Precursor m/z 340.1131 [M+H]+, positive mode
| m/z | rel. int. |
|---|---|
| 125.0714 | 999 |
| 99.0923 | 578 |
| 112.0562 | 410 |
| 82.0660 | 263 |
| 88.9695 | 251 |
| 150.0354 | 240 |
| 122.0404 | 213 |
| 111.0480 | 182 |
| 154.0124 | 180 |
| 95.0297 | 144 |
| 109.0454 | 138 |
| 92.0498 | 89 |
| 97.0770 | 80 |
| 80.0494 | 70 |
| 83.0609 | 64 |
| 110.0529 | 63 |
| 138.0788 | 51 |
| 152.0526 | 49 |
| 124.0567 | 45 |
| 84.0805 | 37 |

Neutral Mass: 339.1053
Candidate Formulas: C15H18FN3O3S (+1.6 ppm), C16H11F2N7 (+4.2 ppm), C12H16F3N3O5 (+4.8 ppm), C12H22NO8P (-7.3 ppm), C12H14FN7O4 (-9.8 ppm); 75 CHNOPSFCl formulas within 10 ppm
Formula: C15H18FN3O3S
Fragments: 150.0354 C8H5FNO+, 125.0714 C6H9N2O+, 112.0562 C6H7FN+, 99.0923 C5H11N2+, 88.9695 C2HO2S+
Smiles: CC(C)Cc1noc(CS(=O)CC(=O)Nc2cccc(F)c2)n1
Instrument: Bruker timsTOF Pro 2
Collision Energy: 60 eV
